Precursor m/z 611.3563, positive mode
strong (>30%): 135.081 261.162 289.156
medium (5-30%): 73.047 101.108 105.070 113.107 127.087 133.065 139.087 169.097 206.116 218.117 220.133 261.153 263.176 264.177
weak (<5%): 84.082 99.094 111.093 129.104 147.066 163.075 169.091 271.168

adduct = [2M+H]+
formula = C16H23N3O3
fragments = 289.156 C16H21N2O3+; 218.117 C13H16NO2+; 139.087 C7H11N2O+; 135.081 C9H11O+; 133.065 C9H9O+; 127.087 C6H11N2O+; 113.107 C6H13N2+; 101.108 C5H13N2+
smiles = CCc1ccccc1OCC(=O)N1CCCN(C(N)=O)CC1
instrument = Bruker timsTOF Pro 2
collision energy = 60 eV
ccs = 233.3
